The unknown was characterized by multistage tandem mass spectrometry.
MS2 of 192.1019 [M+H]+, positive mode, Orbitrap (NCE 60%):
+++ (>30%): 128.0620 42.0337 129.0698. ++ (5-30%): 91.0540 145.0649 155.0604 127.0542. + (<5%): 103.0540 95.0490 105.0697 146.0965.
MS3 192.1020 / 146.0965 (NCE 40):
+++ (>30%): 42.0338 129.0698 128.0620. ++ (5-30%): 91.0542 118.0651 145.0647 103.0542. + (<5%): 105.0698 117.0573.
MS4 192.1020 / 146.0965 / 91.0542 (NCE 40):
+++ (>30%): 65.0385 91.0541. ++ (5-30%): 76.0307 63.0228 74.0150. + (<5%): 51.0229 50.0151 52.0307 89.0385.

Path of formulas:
C11H14NO2+, minus CH2O2 gives C10H12N+, minus C3H5N gives C7H7+
- Give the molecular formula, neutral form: C11H13NO2
- Molecular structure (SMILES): NC1(C(=O)O)CC(c2ccccc2)C1
- What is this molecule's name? 1-amino-3-phenylcyclobutane-1-carboxylic acid
